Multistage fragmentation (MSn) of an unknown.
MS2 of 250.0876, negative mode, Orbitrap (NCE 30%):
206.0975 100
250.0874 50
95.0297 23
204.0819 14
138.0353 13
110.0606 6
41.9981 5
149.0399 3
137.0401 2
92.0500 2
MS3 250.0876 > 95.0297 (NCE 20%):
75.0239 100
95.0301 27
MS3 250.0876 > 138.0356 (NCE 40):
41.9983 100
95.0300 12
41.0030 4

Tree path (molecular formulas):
C13H13FNO3- -(C7H9NO3)-> C6H4F-
C13H13FNO3- -(C6H8O2)-> C7H5FNO-
{"adduct": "[M-H]-", "formula": "C13H14FNO3", "smiles": "O=C(O)C1CCN(C(=O)c2ccc(F)cc2)CC1", "name": "1-(4-fluorobenzoyl)piperidine-4-carboxylic acid"}
